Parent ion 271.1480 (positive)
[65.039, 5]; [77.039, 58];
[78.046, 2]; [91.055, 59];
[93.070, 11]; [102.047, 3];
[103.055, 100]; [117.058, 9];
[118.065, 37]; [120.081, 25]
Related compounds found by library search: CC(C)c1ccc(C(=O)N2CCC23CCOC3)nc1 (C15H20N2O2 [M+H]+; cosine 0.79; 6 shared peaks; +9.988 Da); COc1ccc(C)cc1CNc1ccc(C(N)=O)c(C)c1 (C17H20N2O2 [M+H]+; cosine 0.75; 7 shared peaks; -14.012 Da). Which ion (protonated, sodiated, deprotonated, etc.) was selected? [M+H]+. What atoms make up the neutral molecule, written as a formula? C13H22N2O2S. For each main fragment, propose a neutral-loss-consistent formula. 120.081 C8H10N+; 118.065 C8H8N+; 117.058 C8H7N+; 103.055 C8H7+; 93.070 C7H9+; 91.055 C7H7+; 77.039 C6H5+. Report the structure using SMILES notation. CCC(C)CS(=O)(=O)NCC(N)c1ccccc1. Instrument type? Bruker timsTOF Pro 2. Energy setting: 60 eV. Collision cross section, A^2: 167.2.
